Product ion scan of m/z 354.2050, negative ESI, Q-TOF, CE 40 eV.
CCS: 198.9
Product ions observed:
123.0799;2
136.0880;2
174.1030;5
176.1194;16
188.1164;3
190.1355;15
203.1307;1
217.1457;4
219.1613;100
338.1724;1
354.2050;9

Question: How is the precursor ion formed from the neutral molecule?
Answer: [M-H]-
Question: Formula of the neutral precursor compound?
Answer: C18H25N7O
Question: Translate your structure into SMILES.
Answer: CNc1cnc(C(=O)N2CC(c3nc(C(C)C)n[nH]3)C(C3CC3)C2)cn1
